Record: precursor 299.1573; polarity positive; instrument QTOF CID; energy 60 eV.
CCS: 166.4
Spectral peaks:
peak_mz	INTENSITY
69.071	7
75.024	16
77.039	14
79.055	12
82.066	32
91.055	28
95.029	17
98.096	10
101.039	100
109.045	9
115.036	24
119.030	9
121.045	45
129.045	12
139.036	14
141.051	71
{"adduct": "[M+H]+", "neutral_mass": "298.1493", "precursor_ion": "C15H21F2N2O2+", "fragments": "141.051 C8H7F2+; 101.039 C8H5+; 82.066 C5H8N+", "diagnostic_ions": "109.045 = fluorobenzyl, 91.055 = benzyl/tropylium, 77.039 = phenyl", "formula": "C15H20F2N2O2", "rdbe": "6", "groups": "alcohol, urea, benzene ring, piperidine, aryl fluoride", "smiles": "C1(C)(O)CCN(C(=O)NCCc2ccc(F)c(F)c2)CC1"}
